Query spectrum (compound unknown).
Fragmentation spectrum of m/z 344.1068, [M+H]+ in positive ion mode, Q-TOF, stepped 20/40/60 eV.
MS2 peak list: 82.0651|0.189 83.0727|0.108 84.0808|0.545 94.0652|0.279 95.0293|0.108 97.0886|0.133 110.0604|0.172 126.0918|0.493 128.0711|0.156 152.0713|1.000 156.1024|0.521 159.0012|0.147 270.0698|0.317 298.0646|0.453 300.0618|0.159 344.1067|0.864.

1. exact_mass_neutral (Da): 343.0987
2. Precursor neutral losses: C2H6O (ethanol) to 298.0646, C3H6O2 (C3H6O2 (methyl acetate or propionic acid)) to 270.0698
3. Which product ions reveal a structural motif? 84.0808 = tetrahydropyridinium (piperidine type)
4. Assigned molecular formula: C16H19ClFNO4
5. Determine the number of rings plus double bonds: 7
6. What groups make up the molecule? ester, amide, benzene ring, piperidine, aryl fluoride, aryl chloride
7. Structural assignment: CCOC(=O)C1CCCN(C(=O)COc2ccc(F)cc2Cl)C1
8. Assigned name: ethyl 1-[2-(2-chloro-4-fluorophenoxy)acetyl]piperidine-3-carboxylate
